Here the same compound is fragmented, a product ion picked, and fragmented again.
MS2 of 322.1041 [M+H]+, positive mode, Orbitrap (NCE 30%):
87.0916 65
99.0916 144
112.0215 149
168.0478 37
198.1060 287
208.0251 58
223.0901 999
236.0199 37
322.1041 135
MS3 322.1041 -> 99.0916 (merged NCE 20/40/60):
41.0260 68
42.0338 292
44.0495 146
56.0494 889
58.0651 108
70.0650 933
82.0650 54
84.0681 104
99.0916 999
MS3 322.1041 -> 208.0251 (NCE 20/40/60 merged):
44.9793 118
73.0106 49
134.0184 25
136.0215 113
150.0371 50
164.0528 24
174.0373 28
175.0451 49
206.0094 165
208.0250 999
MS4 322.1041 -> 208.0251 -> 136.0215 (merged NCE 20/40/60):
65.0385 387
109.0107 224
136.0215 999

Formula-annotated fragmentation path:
C15H20N3OS2+ -(C10H9NOS2)-> C5H11N2+
- Write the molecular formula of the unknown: C15H19N3OS2
- Propose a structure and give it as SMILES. Cc1csc(CN2CCN(C(=O)Cc3cccs3)CC2)n1
